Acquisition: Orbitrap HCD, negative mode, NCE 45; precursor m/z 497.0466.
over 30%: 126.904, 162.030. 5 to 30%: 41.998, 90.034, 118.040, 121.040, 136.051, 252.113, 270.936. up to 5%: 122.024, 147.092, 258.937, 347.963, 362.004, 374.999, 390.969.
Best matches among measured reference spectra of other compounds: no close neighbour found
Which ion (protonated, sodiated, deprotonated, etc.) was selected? [M-H]-
Which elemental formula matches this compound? C22H19IN4O2
Elemental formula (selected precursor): C22H18IN4O2-
What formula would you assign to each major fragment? 270.936 C8H4IN2O-, 162.030 C7H4N3O2-, 126.904 I-
Peaks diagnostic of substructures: 126.904 = iodide; 41.998 = cyanate
Substructures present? amide, lactam, aniline nitrogen, benzene ring, pyridine
Write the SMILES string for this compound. Cc1ccc(C2Nc3ccc(I)cc3C(=O)N2NC(=O)c2ccncc2)c(C)c1
